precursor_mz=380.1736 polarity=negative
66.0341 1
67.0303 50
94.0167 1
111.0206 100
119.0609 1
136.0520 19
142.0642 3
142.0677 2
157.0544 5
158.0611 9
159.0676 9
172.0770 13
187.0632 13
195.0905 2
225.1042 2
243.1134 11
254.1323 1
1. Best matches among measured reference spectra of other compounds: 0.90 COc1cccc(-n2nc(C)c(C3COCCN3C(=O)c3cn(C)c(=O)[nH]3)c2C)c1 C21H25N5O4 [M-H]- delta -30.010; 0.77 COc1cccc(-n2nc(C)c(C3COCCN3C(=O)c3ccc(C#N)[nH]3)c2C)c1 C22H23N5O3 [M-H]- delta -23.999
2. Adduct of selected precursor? [M-H]-
3. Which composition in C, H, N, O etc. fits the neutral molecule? C20H23N5O3
4. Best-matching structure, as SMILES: COc1cccc(-n2nc(C)c(C3COCCN3C(=O)c3cc[nH]n3)c2C)c1
5. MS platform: Bruker timsTOF Pro 2
6. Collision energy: 40 eV
7. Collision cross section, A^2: 195.9
